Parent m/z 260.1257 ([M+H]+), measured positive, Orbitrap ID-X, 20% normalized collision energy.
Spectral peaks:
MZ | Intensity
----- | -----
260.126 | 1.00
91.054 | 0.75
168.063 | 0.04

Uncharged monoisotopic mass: 259.1184
Main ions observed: 168.063 C6H9F3NO+, 91.054 C7H7+
Neutral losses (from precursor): C7H8 (toluene) to 168.063
What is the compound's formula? C13H16F3NO
Anyone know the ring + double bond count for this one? 5
Candidate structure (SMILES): OCC1CN(Cc2ccccc2)CC1C(F)(F)F
